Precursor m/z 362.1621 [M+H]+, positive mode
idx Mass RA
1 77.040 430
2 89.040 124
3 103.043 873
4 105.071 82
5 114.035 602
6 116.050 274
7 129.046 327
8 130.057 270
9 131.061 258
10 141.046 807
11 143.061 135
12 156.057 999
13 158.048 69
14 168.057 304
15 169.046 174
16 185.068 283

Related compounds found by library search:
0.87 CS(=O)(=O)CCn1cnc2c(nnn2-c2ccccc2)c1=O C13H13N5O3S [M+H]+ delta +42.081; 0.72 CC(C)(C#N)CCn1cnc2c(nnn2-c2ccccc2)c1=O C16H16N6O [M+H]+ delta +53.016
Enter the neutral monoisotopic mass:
361.1539
Neutral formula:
C20H19N5O2
MS2 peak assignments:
105.071 C8H9+, 89.040 C7H5+, 77.040 C6H5+
Diagnostic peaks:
77.040 = phenyl
IHD?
14
What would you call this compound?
6-[2-(2,6-dimethylphenoxy)ethyl]-3-phenyl-3H,6H,7H-[1,2,3]triazolo[4,5-d]pyrimidin-7-one
Structure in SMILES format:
c12ncn(CCOc3c(C)cccc3C)c(=O)c1nnn2-c1ccccc1
Which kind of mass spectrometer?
Bruker timsTOF Pro 2
Collision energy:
60 eV
CCS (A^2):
189.0
